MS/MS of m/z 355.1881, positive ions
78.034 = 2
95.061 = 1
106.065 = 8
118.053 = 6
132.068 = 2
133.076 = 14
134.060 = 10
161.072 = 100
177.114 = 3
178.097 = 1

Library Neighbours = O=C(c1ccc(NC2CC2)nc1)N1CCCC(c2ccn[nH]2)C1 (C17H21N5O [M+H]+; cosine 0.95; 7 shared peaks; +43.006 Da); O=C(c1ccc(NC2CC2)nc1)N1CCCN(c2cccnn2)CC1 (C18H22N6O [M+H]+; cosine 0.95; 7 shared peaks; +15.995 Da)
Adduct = [M+H]+
Neutral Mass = 354.1804
Formula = C18H22N6O2
Smiles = Cn1cc(C2NC(=O)CCC2NC(=O)c2ccc(NC3CC3)nc2)cn1
Instrument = Bruker timsTOF Pro 2
Collision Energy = 40 eV
Ccs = 197.6
